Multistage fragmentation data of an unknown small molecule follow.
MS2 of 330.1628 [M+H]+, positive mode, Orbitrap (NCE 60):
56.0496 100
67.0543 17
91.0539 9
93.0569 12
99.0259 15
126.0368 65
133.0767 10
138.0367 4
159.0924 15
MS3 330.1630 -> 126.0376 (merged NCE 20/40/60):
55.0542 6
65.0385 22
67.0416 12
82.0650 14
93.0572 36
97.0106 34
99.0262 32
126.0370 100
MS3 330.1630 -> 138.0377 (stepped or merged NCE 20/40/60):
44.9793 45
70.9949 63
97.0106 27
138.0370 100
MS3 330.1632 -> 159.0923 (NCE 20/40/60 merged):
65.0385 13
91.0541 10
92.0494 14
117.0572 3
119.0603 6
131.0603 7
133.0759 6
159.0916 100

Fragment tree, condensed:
C18H24N3OS+ -(C12H16N2O)-> C6H8NS+
C18H24N3OS+ -(C11H16N2O)-> C7H8NS+
C18H24N3OS+ -(C8H13NOS)-> C10H11N2+
{"formula": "C18H23N3OS", "smiles": "Cc1nc2ccccc2n1C1CN(C(=O)CSC2CCCC2)C1"}
